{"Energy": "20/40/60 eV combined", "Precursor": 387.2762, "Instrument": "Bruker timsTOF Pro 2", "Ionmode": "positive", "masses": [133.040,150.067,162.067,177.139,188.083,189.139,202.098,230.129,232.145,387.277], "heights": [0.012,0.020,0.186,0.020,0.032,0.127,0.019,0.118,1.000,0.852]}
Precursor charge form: [M+H]+
What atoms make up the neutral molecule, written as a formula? C22H34N4O2
Structure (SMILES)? CC1CCN(c2ccc(CNC(=O)N3CCOCC4(CCCC4)C3)cn2)CC1
